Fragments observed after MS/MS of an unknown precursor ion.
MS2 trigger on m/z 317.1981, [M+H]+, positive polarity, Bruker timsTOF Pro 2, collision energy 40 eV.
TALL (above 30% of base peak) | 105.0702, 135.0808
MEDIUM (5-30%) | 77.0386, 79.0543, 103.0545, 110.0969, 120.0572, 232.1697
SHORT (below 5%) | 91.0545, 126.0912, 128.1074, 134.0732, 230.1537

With [M+H]+ as the ion type, we get M = 317.1981 - 1.0073 = 316.1908.
19 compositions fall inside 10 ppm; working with C17H24N4O2 (+2.8 ppm; RDBE 8).
Key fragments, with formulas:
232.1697 C15H22NO+, loss of C2H3N3O
135.0808 C9H11O+, loss of C8H14N4O
120.0572 C6H6N3+, loss of C11H19NO2
110.0969 C7H12N+, loss of C10H13N3O2
105.0702 C8H9+, loss of C9H16N4O2
103.0545 C8H7+, loss of C9H18N4O2
79.0543 C6H7+, loss of C11H18N4O2
The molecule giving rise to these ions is COc1ccc(CCN2CCCC(O)(Cn3ccnn3)C2)cc1 (C17H24N4O2).
Any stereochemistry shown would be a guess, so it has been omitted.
